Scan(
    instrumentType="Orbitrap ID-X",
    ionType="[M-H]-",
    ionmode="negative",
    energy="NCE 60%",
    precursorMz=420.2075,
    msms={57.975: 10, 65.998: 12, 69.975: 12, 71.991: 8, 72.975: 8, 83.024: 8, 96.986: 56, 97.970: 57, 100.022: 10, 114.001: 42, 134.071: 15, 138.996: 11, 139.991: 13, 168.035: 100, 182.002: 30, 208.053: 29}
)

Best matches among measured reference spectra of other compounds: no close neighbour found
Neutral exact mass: 421.2148
Determine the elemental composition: C20H31N5O3S
Chemical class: N-arylamides
Candidate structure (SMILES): C1CCN(C(=O)c2sc(N3CCC(C(=O)NCCCC)CC3)nc2NC(C)=O)C1
Name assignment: N-BUTYL-1-[4-ACETAMIDO-5-(PYRROLIDINE-1-CARBONYL)-1,3-THIAZOL-2-YL]PIPERIDINE-4-CARBOXAMIDE
